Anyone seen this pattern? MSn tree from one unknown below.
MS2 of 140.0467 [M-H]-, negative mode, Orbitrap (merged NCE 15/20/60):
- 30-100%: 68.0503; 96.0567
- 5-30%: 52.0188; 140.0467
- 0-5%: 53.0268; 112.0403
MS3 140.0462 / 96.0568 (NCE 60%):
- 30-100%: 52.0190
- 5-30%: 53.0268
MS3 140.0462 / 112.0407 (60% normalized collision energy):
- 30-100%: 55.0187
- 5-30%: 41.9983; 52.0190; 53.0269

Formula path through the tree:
C5H6N3O2-, minus CO2 gives C4H6N3-
C5H6N3O2-, minus N2 gives C5H6NO2-
Deduce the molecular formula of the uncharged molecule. C5H7N3O2. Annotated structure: Cc1nnn(C)c1C(=O)O.
